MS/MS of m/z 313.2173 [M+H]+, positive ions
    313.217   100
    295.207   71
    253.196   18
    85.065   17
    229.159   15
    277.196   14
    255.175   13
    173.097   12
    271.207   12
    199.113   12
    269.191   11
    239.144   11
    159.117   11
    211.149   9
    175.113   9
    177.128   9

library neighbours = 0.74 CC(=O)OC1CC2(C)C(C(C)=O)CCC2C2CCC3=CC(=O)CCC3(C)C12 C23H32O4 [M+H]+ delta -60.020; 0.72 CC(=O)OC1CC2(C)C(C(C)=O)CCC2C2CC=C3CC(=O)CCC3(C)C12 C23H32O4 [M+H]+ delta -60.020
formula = C21H28O2
precursor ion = C21H29O2+
class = Lipids and lipid-like molecules > Steroids and steroid derivatives > Pregnane steroids
smiles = CC(=O)C1CCC2C3C=CC4=CC(=O)CCC4(C)C3CCC12C
name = Pregna-4,6-diene-3,20-dione
instrument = Orbitrap ID-X
collision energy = 20% (normalized)
